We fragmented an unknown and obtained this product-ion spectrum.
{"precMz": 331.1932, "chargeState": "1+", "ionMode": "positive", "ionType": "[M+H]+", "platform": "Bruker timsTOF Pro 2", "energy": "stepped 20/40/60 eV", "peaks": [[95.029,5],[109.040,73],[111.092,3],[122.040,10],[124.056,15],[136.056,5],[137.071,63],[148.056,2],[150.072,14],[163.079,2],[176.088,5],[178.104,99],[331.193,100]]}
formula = C18H23FN4O
smiles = CCn1nc(C)cc1C(=O)NC1CCN(c2cccc(F)c2)CC1
